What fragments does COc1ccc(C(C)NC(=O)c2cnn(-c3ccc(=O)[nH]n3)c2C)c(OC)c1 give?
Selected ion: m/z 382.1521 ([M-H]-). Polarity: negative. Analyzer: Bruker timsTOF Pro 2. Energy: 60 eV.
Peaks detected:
108.022; 0.345
110.037; 0.195
117.046; 0.298
134.025; 1.000
134.035; 0.166
135.032; 0.518
135.042; 0.130
150.056; 0.827
